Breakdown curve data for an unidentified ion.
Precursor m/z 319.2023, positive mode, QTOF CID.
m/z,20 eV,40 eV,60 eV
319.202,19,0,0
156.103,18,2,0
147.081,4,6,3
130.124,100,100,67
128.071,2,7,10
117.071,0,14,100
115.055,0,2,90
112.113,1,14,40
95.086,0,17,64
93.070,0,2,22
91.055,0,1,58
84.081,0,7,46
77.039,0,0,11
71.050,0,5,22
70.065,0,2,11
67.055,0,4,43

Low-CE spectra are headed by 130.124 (C7H16NO+); high-CE spectra are headed by 117.071 (C9H9+).
What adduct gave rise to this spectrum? [M+H]+. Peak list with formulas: 156.103 C8H14NO2+; 130.124 C7H16NO+; 128.071 C6H10NO2+; 117.071 C9H9+; 115.055 C9H7+; 112.113 C7H14N+; 95.086 C7H11+; 93.070 C7H9+. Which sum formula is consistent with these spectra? C18H26N2O3. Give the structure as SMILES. O=C(NCc1cccc2c1CCOC2)N1CCCCC1CCO. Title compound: N-[(3,4-dihydro-1H-2-benzopyran-5-yl)methyl]-2-(2-hydroxyethyl)piperidine-1-carboxamide.
